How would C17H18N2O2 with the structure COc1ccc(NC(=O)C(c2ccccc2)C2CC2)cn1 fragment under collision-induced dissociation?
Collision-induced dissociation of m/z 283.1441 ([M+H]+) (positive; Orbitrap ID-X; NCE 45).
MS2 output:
**Large [30-100%]** 151.0502
**Medium [5-30%]** 110.0475 / 125.0709 / 131.0855 / 136.0267
**Small [0-5%]** 91.0542 / 137.0346
